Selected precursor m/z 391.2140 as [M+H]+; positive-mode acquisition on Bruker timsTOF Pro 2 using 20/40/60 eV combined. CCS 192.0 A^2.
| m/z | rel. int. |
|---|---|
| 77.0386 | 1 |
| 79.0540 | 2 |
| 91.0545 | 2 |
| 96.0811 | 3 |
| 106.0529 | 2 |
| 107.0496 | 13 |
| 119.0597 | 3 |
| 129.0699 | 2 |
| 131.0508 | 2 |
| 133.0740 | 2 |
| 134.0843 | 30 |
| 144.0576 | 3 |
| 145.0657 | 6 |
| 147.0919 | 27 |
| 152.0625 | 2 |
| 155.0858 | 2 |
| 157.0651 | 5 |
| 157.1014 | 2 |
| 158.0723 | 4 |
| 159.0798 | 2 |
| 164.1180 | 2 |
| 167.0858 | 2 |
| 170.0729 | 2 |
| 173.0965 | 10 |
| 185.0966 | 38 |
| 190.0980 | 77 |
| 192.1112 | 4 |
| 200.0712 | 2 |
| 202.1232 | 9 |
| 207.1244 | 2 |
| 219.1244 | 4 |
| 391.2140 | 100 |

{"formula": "C23H26N4O2", "groups": "urea; benzene ring; piperidine; pyrimidine", "smiles": "O=C(NCCc1cnc(C2CC2)nc1)N1CCC2(C=Cc3ccccc3O2)CC1"}
